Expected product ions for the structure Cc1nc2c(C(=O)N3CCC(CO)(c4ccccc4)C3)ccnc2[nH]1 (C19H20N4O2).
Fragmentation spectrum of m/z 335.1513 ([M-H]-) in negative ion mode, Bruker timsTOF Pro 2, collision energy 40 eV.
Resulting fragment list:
peak_mz: 131.049 132.057 145.064 157.052 175.062 187.062 188.069 290.116 305.142
Abund: 20.6 100.0 2.1 9.1 87.8 2.4 6.4 4.7 60.5
Ion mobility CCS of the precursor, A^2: 180.6
